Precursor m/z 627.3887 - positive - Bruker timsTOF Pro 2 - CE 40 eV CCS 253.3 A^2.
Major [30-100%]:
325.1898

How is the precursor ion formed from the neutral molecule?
[2M+Na]+
Which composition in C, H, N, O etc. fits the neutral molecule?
C18H26N2O2
Formula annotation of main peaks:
325.1898 C18H26N2NaO2+
